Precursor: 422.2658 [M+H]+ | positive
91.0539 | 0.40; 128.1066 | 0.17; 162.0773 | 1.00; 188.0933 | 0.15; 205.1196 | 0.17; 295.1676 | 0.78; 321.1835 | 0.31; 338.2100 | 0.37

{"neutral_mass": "421.2590", "formula": "C23H31N7O", "fragments": "338.2100 C18H24N7+; 321.1835 C18H21N6+; 295.1676 C16H19N6+; 162.0773 C7H8N5+; 91.0539 C7H7+", "diagnostic_ions": "91.0539 = benzyl/tropylium", "groups": "amide, tertiary amine, benzene ring, piperazine, pyrazole, pyrimidine", "smiles": "CC(C)CC(=O)NCCn1ncc2c(N3CCN(Cc4ccccc4)CC3)ncnc21", "instrument": "Orbitrap ID-X", "collision_energy": "45% (normalized)"}
